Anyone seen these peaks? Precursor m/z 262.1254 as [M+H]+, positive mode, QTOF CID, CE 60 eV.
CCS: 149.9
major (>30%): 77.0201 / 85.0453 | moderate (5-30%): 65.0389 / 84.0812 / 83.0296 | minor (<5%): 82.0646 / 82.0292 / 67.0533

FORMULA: C12H17F2NO3
SMILES: O=C(N1CCCC(C(=O)O)C1)C1(C(F)F)CCC1
